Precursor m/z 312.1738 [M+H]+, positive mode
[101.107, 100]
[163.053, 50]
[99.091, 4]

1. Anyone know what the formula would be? C15H25N3O2S
2. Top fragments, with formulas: 163.053 C5H11N2O2S+, 101.107 C5H13N2+, 99.091 C5H11N2+
3. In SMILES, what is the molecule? CCC(CNS(=O)(=O)N1CCN(C)CC1)c1ccccc1
4. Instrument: Orbitrap ID-X
5. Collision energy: 20% (normalized)
